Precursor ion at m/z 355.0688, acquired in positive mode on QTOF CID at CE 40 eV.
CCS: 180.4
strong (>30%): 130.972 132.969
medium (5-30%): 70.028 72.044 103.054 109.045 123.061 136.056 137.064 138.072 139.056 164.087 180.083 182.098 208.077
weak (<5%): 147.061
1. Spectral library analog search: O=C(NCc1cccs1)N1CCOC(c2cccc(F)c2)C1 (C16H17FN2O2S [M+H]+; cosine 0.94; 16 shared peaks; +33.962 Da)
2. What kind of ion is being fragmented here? [M+H]+
3. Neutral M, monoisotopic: 354.0605
4. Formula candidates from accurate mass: C10H11F4N6O2P (-0.6 ppm), C14H7FN8O3 (-2.8 ppm), C16H16ClFN2O2S (+2.9 ppm); 147 CHNOPSFCl formulas within 10 ppm
5. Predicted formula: C16H16ClFN2O2S
6. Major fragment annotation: 208.077 C11H11FNO2+, 182.098 C10H13FNO+, 164.087 C10H11FN+, 130.972 C5H4ClS+, 70.028 C3H4NO+
7. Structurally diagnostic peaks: 109.045 = fluorobenzyl
8. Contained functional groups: urea; benzene ring; morpholine; thiophene; aryl fluoride; aryl chloride
9. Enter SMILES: O=C(NCc1ccc(Cl)s1)N1CCOC(c2ccccc2F)C1
10. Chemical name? N-[(5-chlorothiophen-2-yl)methyl]-2-(2-fluorophenyl)morpholine-4-carboxamide
